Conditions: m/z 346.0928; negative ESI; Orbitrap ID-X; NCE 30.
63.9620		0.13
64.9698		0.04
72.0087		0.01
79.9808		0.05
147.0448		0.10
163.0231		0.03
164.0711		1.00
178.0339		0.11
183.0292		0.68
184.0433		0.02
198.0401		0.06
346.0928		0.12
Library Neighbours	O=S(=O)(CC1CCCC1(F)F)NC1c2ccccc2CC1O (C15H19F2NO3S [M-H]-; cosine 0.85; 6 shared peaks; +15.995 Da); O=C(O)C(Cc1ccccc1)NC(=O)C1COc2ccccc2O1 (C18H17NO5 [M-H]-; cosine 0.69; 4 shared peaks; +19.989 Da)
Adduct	[M-H]-
Neutral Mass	347.1003
Formula	C15H19F2NO4S
Precursor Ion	C15H18F2NO4S-
Fragments	198.0401 C6H10F2NO2S-; 183.0292 C6H9F2O2S-; 178.0339 C6H9FNO2S-; 164.0711 C9H10NO2-; 147.0448 C9H7O2-; 79.9808 H2NO2S-; 64.9698 HO2S-; 63.9620 O2S-
Smiles	O=C(O)C(Cc1ccccc1)NS(=O)(=O)CC1CCCC1(F)F
